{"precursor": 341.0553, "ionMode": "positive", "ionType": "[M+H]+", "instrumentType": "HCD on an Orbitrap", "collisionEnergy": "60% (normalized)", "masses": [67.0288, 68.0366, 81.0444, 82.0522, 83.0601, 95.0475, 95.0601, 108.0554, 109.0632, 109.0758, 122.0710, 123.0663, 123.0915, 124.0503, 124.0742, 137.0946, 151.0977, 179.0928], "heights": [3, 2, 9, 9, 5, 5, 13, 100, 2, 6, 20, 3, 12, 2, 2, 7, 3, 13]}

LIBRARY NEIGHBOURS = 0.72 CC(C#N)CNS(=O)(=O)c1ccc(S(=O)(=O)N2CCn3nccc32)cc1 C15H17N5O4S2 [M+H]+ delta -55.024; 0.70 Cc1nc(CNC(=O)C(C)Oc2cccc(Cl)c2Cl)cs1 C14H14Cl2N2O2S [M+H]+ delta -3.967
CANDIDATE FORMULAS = C9H13FN4O7S (-2.6 ppm), C8H19F2N2O4PS2 (-3.4 ppm), C14H14Cl2N4O2 (-4.0 ppm), C11H7F3N8S (+4.0 ppm); 68 CHNOPSFCl formulas within 5 ppm
FORMULA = C14H14Cl2N4O2
SMILES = CC(Oc1cc(Cl)ccc1Cl)C(=O)NN=Cc1ccnn1C
